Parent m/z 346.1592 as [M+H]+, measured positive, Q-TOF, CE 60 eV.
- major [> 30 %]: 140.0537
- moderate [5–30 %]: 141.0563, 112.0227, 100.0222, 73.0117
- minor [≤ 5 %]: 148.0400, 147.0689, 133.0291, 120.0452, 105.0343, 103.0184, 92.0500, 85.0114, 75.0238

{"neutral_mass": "345.1511", "precursor_ion": "C18H24N3O2S+", "fragments": "148.0400 C8H6NO2+; 140.0537 C7H10NS+; 133.0291 C8H5O2+; 100.0222 C4H6NS+", "diagnostic_ions": "105.0343 = benzoyl", "formula": "C18H23N3O2S", "rdbe": "9", "groups": "amide; benzene ring; thiazole", "smiles": "c1(C(=O)NC(C)(C)c2ncc(C)s2)cccc(C(=O)N(C)CC)c1"}
